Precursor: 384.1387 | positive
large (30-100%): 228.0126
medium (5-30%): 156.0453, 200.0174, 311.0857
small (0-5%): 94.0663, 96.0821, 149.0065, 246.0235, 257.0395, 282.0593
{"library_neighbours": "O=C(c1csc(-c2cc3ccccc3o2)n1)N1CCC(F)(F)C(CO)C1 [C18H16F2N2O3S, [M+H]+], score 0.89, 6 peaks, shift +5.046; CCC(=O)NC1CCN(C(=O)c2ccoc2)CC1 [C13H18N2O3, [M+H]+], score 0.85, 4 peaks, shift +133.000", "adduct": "[M+H]+", "neutral_mass": "383.1304", "formula": "C20H21N3O3S", "fragments": "311.0857 C17H15N2O2S+, 228.0126 C12H6NO2S+, 200.0174 C11H6NOS+", "groups": "amide, benzene ring, piperidine, furan, thiazole", "smiles": "CCNC(=O)C1CCN(C(=O)c2csc(-c3cc4ccccc4o3)n2)CC1", "instrument": "Bruker timsTOF Pro 2", "collision_energy": "40 eV", "ccs": "190.6"}
